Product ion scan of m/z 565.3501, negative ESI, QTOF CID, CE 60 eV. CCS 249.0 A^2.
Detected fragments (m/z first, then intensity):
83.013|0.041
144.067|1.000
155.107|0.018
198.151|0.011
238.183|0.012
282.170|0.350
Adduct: [2M-H]-
Formula: C15H25NO4
Smiles: CCC1CCC(C(=O)N2CCOCC2CC(=O)O)CC1
Name: 2-{4-[(1s,4r)-4-ethylcyclohexanecarbonyl]morpholin-3-yl}acetic acid
